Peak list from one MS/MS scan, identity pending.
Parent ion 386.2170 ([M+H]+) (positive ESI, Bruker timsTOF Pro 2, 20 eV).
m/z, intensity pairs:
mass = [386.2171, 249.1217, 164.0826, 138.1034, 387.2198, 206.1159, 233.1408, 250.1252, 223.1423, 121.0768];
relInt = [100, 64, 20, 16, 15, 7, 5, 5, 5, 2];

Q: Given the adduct [M+H]+, what is the neutral mass? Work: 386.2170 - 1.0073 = 385.2097 Da.
Formula: C18H26F3N5O, +2.0 ppm, RDBE 7 (one of 50 candidates at 10 ppm).
So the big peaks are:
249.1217 C11H16F3N2O+, loss of C7H11N3
233.1408 C12H17N4O+, loss of C6H10F3N
223.1423 C10H18F3N2+, loss of C8H9N3O
206.1159 C10H15F3N+, loss of C8H12N4O
164.0826 C8H10N3O+, loss of C10H17F3N2
Best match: Cc1cncc(CCNC(=O)NC2CC(N3CCC(C(F)(F)F)CC3)C2)n1 [C18H26F3N5O]
